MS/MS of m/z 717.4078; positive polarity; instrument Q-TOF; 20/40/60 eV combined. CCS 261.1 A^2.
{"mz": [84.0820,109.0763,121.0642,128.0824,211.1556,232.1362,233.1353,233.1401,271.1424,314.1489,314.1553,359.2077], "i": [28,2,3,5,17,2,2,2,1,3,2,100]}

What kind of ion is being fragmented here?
[2M+H]+
What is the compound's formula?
C19H26N4O3
Assign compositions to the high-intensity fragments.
359.2077 C19H27N4O3+, 211.1556 C10H19N4O+, 84.0820 C5H10N+
SMILES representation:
COc1ccc(CC(=O)N2CCCCC2c2nnc(CN(C)C)o2)cc1
Q: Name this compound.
1-(2-{5-[(dimethylamino)methyl]-1,3,4-oxadiazol-2-yl}piperidin-1-yl)-2-(4-methoxyphenyl)ethan-1-one
